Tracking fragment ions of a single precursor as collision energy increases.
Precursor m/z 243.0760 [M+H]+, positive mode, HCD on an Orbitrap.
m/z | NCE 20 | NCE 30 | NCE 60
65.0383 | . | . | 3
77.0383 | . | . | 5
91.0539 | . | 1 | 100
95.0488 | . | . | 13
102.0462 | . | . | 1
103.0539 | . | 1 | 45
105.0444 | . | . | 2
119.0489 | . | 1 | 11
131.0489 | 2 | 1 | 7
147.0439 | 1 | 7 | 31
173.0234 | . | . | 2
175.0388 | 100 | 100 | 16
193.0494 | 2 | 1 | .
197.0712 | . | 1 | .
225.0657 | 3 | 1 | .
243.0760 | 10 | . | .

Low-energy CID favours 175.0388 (C10H7O3+), whereas high-energy CID favours 91.0539 (C7H7+).
FORMULA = C13H10N2O3
SMILES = O=C(O)c1oc2ccccc2c1Cn1cccn1
